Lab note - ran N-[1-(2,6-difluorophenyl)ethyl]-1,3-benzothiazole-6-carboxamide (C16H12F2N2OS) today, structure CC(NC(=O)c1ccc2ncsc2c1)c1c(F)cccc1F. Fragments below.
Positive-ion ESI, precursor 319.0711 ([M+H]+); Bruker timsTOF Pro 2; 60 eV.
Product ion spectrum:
mz,intensity,formula
101.039,100,C8H5+
136.022,54,C7H6NS+
134.006,34,C7H4NS+
135.013,32,C7H5NS+
121.045,31,C8H6F+
109.011,30,
75.023,22,C6H3+
141.052,15,C8H7F2+
Collision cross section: 171.4
